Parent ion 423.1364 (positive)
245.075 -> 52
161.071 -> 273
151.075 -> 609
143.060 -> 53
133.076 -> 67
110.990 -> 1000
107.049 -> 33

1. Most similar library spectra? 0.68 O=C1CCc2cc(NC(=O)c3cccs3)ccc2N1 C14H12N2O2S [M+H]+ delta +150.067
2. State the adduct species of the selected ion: [M+H]+
3. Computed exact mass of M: 422.1300
4. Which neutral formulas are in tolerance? C13H28FN2O8PS (+0.8 ppm), C18H22F4N2O3S (+0.9 ppm), C23H22N2O4S (-2.1 ppm), C14H30O10S2 (+2.6 ppm); 113 CHNOPSFCl formulas within 5 ppm
5. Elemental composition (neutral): C23H22N2O4S
6. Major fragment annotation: 245.075 C13H13N2OS+, 161.071 C9H9N2O+, 151.075 C9H11O2+, 143.060 C9H7N2+, 133.076 C8H9N2+, 110.990 C5H3OS+, 107.049 C7H7O+
7. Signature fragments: 107.049 = hydroxybenzyl
8. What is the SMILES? COc1ccc(CC(=O)Nc2ccc3c(c2)N(C(=O)c2cccs2)CC3)cc1OC
9. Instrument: Orbitrap ID-X
10. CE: 60% (normalized)
